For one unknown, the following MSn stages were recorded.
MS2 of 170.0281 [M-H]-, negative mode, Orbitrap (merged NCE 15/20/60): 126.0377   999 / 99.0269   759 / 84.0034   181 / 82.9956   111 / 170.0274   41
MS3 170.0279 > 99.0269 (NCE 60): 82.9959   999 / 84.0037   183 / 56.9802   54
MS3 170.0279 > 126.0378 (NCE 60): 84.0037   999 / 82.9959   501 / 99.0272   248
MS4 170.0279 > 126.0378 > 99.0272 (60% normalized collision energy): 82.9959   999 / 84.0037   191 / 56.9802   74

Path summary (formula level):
C7H8NO2S- -(CO2)-> C6H8NS- -(CHN)-> C5H7S-
- Which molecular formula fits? C7H9NO2S
- Molecular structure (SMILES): CC(C)c1ncsc1C(=O)O
